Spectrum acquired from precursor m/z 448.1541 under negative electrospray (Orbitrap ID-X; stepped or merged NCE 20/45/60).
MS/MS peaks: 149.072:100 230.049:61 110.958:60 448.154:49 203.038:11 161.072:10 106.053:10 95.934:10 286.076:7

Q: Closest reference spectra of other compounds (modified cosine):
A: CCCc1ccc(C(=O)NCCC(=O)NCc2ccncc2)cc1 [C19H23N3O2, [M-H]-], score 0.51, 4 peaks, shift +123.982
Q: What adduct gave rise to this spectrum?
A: [M-H]-
Q: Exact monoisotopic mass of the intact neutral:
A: 449.1619
Q: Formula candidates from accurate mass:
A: C24H24ClN5O2 (-1.1 ppm), C14H24F5N7O2S (-4.1 ppm), C13H28FN5O9S (+4.9 ppm); 99 CHNOPSFCl formulas within 5 ppm
Q: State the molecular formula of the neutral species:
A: C24H24ClN5O2
Q: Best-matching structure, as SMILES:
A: c1(NC(C)=O)ccc(NC(=O)C2CCCN(c3ccc(-c4ccc(Cl)cc4)nn3)C2)cc1
